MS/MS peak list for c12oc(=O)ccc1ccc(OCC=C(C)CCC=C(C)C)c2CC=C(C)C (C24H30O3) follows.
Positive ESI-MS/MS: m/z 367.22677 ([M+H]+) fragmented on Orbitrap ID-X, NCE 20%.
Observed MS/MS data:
BIG PEAKS, above 30% of base peak: m/z 175.03934,231.10194
MID-SIZE PEAKS, 5-30%: m/z 81.06982
SMALL PEAKS, below 5%: m/z 189.05476
